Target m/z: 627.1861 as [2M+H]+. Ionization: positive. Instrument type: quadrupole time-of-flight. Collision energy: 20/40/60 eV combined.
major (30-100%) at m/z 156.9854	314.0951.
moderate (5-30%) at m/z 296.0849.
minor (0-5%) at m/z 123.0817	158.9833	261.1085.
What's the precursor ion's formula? C30H35Cl2F2N2O6+. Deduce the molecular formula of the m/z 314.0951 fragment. C15H18ClFNO3+. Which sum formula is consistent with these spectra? C15H17ClFNO3. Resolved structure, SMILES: O=C(O)CCC1CCCN(C(=O)c2ccc(Cl)cc2F)C1.
